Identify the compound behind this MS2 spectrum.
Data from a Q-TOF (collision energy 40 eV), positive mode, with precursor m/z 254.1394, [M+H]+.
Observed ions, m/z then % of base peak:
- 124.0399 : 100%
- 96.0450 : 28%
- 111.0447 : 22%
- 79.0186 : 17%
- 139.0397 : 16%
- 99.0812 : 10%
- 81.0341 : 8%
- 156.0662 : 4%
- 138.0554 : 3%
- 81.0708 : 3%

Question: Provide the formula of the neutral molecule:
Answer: C13H19NO4
Question: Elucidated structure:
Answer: COCc1ccc(C(=O)NC2(C)CCCOC2)o1
Question: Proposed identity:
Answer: 5-(methoxymethyl)-N-(3-methyloxan-3-yl)furan-2-carboxamide
